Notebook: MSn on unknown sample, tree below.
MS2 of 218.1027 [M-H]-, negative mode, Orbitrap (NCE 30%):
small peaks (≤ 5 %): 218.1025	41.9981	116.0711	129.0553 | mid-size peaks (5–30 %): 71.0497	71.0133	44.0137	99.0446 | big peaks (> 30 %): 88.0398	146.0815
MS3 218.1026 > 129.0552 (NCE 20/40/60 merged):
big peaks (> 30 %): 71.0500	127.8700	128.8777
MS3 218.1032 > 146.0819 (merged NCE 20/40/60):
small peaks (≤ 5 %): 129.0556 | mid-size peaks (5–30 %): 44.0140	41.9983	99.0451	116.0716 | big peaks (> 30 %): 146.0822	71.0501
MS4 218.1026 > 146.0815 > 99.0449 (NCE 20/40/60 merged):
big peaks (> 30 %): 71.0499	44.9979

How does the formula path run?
C9H16NO5- -(C3H7NO2)-> C6H9O3-
C9H16NO5- -(C3H4O2)-> C6H12NO3- -(CH5NO)-> C5H7O2-
Formula: C9H17NO5
Class: Alcohols and polyols
Smiles: CC(C)(CO)C(O)C(=O)NCCC(=O)O
Name: pantothenic acid
